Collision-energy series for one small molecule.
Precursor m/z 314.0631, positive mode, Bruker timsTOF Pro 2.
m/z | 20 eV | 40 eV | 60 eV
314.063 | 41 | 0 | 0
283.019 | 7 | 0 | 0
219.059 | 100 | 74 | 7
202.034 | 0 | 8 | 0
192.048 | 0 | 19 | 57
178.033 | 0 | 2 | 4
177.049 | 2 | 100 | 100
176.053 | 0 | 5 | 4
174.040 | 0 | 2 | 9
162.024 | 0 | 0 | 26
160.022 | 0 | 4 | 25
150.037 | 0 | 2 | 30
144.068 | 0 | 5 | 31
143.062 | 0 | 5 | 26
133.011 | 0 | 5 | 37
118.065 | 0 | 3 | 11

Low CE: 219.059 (C11H11N2OS+) most intense. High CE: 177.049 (C9H9N2S+) most intense.
ADDUCT	[M+H]+
FRAGMENTS	219.059 C11H11N2OS+; 177.049 C9H9N2S+
FORMULA	C12H15N3O3S2
SMILES	CNS(=O)(=O)Cc1nc2sc3c(c2c(=O)[nH]1)CCCC3
